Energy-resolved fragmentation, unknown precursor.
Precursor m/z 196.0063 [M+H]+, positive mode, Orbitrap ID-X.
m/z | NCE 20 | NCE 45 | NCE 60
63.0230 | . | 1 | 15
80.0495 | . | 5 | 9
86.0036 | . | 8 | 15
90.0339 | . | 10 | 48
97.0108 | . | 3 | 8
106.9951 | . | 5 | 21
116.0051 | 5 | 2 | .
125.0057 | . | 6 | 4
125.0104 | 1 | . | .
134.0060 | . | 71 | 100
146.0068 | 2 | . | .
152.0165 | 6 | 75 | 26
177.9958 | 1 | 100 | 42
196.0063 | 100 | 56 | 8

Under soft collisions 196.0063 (C8H6NO3S+) leads; under hard collisions 134.0060 (C7H4NS+) leads.
Which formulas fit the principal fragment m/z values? 177.9958 C8H4NO2S+, 152.0165 C7H6NOS+, 134.0060 C7H4NS+. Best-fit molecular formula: C8H5NO3S. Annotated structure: O=C(O)c1cc2cc[nH]c(=O)c2s1.
